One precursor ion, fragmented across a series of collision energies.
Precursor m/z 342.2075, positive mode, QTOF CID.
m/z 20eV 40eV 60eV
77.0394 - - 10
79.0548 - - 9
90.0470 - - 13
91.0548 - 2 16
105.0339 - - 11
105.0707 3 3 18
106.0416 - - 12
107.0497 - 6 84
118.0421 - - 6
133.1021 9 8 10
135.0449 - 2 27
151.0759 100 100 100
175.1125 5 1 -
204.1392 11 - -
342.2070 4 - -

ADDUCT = [M+H]+
FRAGMENTS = 204.1392 C13H18NO+, 151.0759 C9H11O2+, 135.0449 C8H7O2+, 133.1021 C10H13+, 107.0497 C7H7O+, 106.0416 C7H6O+, 105.0707 C8H9+, 105.0339 C7H5O+
FORMULA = C21H27NO3
SMILES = COc1ccc(CNC(=O)CC(C)(C)c2ccc(C)cc2)cc1OC
